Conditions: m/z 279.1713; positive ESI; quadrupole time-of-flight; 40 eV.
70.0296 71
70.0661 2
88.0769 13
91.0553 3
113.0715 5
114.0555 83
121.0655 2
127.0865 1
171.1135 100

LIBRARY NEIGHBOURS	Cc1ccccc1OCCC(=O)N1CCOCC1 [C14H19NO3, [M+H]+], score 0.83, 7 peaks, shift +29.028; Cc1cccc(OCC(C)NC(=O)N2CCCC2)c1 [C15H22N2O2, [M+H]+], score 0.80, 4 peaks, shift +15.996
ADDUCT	[M+H]+
FORMULA	C15H22N2O3
SMILES	Cc1cccc(OCC(C)NC(=O)N2CCOCC2)c1
